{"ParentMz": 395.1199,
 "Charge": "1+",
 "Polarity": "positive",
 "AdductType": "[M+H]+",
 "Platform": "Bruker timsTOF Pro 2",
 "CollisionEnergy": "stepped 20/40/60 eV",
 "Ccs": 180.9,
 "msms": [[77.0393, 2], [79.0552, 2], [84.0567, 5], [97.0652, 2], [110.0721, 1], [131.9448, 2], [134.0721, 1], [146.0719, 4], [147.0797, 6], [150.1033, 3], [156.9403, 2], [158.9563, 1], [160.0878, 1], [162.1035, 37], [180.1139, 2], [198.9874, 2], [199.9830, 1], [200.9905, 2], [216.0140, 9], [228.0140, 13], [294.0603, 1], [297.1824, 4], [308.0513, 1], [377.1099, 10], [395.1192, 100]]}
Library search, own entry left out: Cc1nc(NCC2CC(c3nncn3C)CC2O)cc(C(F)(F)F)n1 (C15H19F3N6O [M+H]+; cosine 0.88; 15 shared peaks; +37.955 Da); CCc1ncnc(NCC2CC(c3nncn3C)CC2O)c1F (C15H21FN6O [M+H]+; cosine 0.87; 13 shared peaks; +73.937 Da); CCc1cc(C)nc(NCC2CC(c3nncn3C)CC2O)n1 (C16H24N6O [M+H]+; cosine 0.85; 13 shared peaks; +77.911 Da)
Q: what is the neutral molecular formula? C16H23BrN6O
What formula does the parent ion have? C16H24BrN6O+
Total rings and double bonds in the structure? 8
Structure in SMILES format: CC(C)c1ncc(Br)c(NCC2CC(c3nncn3C)CC2O)n1
